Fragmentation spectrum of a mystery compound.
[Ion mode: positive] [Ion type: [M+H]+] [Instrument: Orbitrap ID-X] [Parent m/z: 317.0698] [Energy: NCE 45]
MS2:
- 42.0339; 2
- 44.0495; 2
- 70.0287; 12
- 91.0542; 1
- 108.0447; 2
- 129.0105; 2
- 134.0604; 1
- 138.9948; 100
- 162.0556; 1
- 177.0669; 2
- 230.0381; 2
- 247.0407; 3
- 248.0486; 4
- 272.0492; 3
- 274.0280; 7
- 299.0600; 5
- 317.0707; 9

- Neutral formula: C16H13ClN2O3
- What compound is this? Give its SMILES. O=C(Nc1ccc2c(c1)C(=O)NCCO2)c1cccc(Cl)c1
